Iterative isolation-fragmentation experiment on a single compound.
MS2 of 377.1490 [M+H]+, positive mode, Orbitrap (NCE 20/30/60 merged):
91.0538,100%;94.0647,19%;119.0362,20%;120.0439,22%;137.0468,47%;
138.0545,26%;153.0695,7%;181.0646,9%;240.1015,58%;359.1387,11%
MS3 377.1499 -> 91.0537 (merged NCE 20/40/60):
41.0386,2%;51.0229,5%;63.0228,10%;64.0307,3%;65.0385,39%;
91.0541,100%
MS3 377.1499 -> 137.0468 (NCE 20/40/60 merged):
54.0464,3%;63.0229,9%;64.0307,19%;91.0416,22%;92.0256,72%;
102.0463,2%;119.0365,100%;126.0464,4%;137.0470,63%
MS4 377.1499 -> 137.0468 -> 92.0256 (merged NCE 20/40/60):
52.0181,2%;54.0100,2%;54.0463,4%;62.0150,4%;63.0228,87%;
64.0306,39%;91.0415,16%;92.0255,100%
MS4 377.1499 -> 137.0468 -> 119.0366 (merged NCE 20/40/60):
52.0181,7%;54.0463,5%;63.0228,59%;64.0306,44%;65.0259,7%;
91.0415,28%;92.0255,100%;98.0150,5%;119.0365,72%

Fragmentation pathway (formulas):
C22H21N2O4+ -(C15H14N2O4)-> C7H7+
C22H21N2O4+ -(C15H14NO2)-> C7H7NO2+ -(CH3NO)-> C6H4O+
C22H21N2O4+ -(C15H14NO2)-> C7H7NO2+ -(H2O)-> C7H5NO+
Question: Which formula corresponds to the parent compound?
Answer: C22H20N2O4
Question: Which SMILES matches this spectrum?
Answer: COc1cc(C=NNc2ccccc2C(=O)O)ccc1OCc1ccccc1
